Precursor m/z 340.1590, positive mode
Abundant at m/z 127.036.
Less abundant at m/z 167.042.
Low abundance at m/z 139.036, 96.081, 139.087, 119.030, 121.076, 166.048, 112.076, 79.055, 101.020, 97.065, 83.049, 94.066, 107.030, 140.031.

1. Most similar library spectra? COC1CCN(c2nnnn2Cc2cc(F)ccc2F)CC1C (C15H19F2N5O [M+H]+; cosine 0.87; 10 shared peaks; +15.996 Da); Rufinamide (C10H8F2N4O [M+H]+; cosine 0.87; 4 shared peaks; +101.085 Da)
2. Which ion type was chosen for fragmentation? [M+H]+
3. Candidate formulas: C19H27Cl2N (-1.0 ppm), C15H19F2N5O2 (+3.1 ppm), C17H26ClN3S (-5.5 ppm); 39 CHNOPSFCl formulas within 10 ppm
4. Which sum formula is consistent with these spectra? C15H19F2N5O2
5. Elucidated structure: COC1(CO)CCN(c2nnnn2Cc2cc(F)ccc2F)CC1
6. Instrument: Bruker timsTOF Pro 2
7. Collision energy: 40 eV
8. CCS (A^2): 172.9
